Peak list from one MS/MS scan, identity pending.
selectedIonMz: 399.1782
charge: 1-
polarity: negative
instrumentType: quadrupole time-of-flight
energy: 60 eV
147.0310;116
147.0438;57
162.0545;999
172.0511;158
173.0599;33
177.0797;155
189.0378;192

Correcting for [M-H]-, the parent compound comes out at 399.1782 + 1.0073 = 400.1855 Da.
With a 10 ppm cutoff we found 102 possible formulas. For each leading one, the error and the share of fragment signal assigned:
C19H32N2O3S2 +0.1 ppm, 100%
C19H24N6O4 -1.1 ppm, 100%
C13H25N10O3P +1.5 ppm, 100%
C18H28N2O8 +2.3 ppm, 100%
Tie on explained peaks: C19H24N6O4 vs C18H28N2O8. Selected C19H24N6O4 at -1.1 ppm, RDBE 11.
Going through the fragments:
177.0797 C8H9N4O-, loss of C11H14N2O3
162.0545 C9H8NO2-, loss of C10H15N5O2
Fragmentation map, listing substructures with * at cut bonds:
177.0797 *Nc1ccc2c(n1)n(C)c(=O)n2C
Our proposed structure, Cn1c(=O)n(C)c2nc(NC(=O)CCC(=O)N3CCN4C(=O)CCC4C3)ccc21, matches the formula C19H24N6O4.
